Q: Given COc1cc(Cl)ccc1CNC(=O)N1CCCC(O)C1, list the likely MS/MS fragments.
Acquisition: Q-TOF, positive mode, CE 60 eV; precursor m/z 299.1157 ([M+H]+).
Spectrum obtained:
# 30-100%
89.039 [C7H5+],125.016 [C7H6Cl+]
# 5-30%
84.081 [C5H10N+],90.046 [C7H6+],99.000 [C5H4Cl+]
# 0-5%
91.054 [C7H7+],155.026 [C8H8ClO+]
